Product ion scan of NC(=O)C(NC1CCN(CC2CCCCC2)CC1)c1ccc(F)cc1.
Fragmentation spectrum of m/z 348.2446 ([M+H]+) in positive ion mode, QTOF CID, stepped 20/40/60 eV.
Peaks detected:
abundant: [98.097 [C6H12N+] 180.175 [C12H22N+] 348.245 [C20H31FN3O+]]
less abundant: [84.081 [C5H10N+]]
low abundance: [70.065 [C4H8N+] 95.086 [C7H11+] 97.101 [C7H13+] 124.056 [C7H7FN+] 126.128 [C8H16N+]]
CCS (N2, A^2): 185.3
